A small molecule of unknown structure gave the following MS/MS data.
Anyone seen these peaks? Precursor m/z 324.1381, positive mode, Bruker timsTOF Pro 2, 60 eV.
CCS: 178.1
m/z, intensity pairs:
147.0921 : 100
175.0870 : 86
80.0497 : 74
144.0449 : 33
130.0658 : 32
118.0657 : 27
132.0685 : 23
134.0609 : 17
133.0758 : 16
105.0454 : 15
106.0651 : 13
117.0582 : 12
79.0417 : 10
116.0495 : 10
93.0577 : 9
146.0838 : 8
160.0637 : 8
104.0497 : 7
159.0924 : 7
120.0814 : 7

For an [M+H]+ ion, the uncharged species has mass 324.1381 - 1.0073 = 323.1308 Da.
42 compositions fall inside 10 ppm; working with C15H21N3O3S (+1.4 ppm; RDBE 7).
What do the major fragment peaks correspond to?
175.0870 C10H11N2O+, loss of C5H11NO2S
147.0921 C9H11N2+, loss of C6H11NO3S
144.0449 C9H6NO+, loss of C6H16N2O2S
130.0658 C9H8N+, loss of C6H14N2O3S
80.0497 C5H6N+, loss of C10H16N2O3S
Fragment-to-structure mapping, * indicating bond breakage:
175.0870 *C1CC(=O)N(C)C1c1ccncc1
80.0497 *c1ccncc1
These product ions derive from CN1C(=O)CC(CNS(=O)(=O)CC2CC2)C1c1ccncc1, molecular formula C15H21N3O3S.
